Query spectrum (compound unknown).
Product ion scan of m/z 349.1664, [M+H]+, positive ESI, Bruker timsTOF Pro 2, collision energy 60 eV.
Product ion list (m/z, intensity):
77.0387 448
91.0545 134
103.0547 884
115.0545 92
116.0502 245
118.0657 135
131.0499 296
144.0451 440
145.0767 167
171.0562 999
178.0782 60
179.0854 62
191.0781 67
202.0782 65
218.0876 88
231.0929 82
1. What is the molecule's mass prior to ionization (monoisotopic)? 348.1586
2. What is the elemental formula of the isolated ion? C20H21N4O2+
3. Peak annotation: 171.0562 C10H7N2O+, 103.0547 C8H7+, 77.0387 C6H5+
4. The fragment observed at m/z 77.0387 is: C6H5+
5. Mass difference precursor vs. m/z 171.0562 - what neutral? C10H14N2O
6. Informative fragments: 91.0545 = benzyl/tropylium, 77.0387 = phenyl
7. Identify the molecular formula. C20H20N4O2
8. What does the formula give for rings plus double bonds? 13
9. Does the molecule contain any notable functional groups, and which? amide; benzene ring; pyrazole
10. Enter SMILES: CNC(=O)c1cccc(CCNC(=O)c2c[nH]nc2-c2ccccc2)c1
11. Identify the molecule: N-{2-[3-(methylcarbamoyl)phenyl]ethyl}-3-phenyl-1H-pyrazole-4-carboxamide
